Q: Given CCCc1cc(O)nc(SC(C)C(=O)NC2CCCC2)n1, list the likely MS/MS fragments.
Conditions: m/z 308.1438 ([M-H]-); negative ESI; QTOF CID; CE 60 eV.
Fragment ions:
>30%: [109.077 [C6H9N2-]]
5-30%: [152.084	137.071 [C7H9N2O-]	135.059	110.060 [C6H8NO-]	107.062 [C6H7N2-]]
<5%: [182.051 [C8H10N2OS-]	108.034 [C5H4N2O-]]
